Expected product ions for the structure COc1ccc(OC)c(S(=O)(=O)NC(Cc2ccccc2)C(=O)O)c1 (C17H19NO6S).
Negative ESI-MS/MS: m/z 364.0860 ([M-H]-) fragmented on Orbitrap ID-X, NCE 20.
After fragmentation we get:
147.044 [0.08]
201.021 [1.00]
216.032 [0.19]
364.084 [0.35]
